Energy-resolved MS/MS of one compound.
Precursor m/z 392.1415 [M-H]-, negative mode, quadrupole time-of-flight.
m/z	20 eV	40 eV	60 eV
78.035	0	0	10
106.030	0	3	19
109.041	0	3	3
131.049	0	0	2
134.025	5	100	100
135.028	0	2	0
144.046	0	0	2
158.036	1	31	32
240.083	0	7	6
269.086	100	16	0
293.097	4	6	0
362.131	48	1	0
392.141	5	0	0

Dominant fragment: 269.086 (C16H12FNO2-) at low energy, 134.025 (C7H4NO2-) at high energy.
{"formula": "C22H20FN3O3", "smiles": "n1c(COc2ccc(NC(=O)C3(c4ccc(F)cc4)CC3)cc2)noc1C1CC1"}
